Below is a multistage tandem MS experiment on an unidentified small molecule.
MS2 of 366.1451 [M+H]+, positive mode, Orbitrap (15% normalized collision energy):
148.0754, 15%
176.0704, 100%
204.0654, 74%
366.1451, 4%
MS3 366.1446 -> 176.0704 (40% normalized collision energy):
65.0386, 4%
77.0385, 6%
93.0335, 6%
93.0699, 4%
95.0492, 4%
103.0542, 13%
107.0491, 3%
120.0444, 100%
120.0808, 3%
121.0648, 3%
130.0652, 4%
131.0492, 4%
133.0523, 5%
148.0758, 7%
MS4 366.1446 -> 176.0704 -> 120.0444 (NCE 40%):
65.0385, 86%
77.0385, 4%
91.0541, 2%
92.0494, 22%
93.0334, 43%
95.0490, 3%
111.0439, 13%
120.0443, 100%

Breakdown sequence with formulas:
C20H20N3O4+ -(C10H10N2O2)-> C10H10NO2+ -(C3H4O)-> C7H6NO+
Proposed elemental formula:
C20H19N3O4
SMILES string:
CCOc1ccccc1-c1noc(CN2C(=O)C(C)Oc3ccccc32)n1
Which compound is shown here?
4-{[3-(2-ETHOXYPHENYL)-1,2,4-OXADIAZOL-5-YL]METHYL}-2-METHYL-3,4-DIHYDRO-2H-1,4-BENZOXAZIN-3-ONE
